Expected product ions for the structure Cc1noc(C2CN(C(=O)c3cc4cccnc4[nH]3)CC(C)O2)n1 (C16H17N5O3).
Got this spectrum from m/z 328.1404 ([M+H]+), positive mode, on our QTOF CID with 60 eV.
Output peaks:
strong (>30%): 90.034 117.045 [C7H5N2+] 145.040 [C8H5N2O+]
